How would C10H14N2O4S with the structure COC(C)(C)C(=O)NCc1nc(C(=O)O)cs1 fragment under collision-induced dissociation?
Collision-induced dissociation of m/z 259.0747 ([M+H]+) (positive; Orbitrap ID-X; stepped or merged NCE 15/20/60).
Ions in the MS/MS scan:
above 30% of base peak: 73.065	227.049	259.075
5-30%: 159.022	199.054	69.033	41.038	209.038	129.995	43.018	160.006	70.065	141.996
below 5%: 171.023	55.054	111.985	43.054	45.033
